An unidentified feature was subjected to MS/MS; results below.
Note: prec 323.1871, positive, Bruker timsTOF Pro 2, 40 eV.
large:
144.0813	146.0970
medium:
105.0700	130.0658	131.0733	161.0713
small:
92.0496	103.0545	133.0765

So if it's [M+H]+, the molecule itself is 323.1871 - 1.0073 = 322.1798 Da.
26 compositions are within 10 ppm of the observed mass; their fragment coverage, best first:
C19H22N4O +1.4 ppm, 100%
C16H23FN4O2 -2.1 ppm, 100%
C17H27N2O2P -3.7 ppm, 100%
C18H27ClN2O -4.2 ppm, 100%
C16H26N4OS -9.0 ppm, 100%
Equal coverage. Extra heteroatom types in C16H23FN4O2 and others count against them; C19H22N4O stands (+1.4 ppm, RDBE 11).
Fragment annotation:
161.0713 C9H9N2O+, loss of C10H14N2
146.0970 C10H12N+, loss of C9H11N3O
144.0813 C10H10N+, loss of C9H13N3O
131.0733 C9H9N+, loss of C10H14N3O
105.0700 C8H9+, loss of C11H14N4O
Cleaved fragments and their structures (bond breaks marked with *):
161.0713 *C(=O)c1cnc(C)nc1C1CC1
146.0970 *C1CN(C)Cc2ccccc21
144.0813 *C1CN(C)Cc2ccccc21
131.0733 *C1CN(*)Cc2ccccc21
The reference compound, Cc1ncc(C(=O)NC2CN(C)Cc3ccccc32)c(C2CC2)n1, has the formula C19H22N4O.
